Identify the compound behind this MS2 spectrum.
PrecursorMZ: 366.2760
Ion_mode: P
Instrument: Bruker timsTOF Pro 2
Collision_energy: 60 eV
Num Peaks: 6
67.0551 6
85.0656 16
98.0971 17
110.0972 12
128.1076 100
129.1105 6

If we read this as [M+H]+, the neutral should be 366.2760 - 1.0073 = 365.2687 Da.
10 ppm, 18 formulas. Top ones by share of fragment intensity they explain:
C13H35N9OS +0.5 ppm, 96%
C20H35N3O3 +2.4 ppm, 96%
C25H35NO -8.6 ppm, 96%
C16H31N9O +9.8 ppm, 96%
The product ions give C20H35N3O3 and C25H35NO the same support; formula: C20H35N3O3 (+2.4 ppm, RDBE 5).
Proposed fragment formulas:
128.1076 C7H14NO+, loss of C13H22N2O2
110.0972 C7H12N+, loss of C13H24N2O3
98.0971 C6H12N+, loss of C14H24N2O3
85.0656 C5H9O+, loss of C15H27N3O2
67.0551 C5H7+, loss of C15H29N3O3
Substructure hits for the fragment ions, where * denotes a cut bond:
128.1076 *CN1CC(C)C(CO)C1
110.0972 *CC1CN(C*)CC1C
98.0971 *N1CCCCCC1
Confirmed: CC1CN(CC(=O)N2CCC(C(=O)N3CCCCCC3)CC2)CC1CO (C20H35N3O3).
